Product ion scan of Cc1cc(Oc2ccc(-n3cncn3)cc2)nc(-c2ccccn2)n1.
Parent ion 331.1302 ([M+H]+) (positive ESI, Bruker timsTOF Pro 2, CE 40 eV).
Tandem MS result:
m/z  height [%]  Ion
78.034  9  C5H4N+
105.045  14
116.050  9
170.072  5  C10H8N3+
188.082  5  C10H10N3O+
220.088  5  C14H10N3+
221.083  11
248.094  100
304.120  10
331.131  37  C18H15N6O+
Collision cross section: 181.7
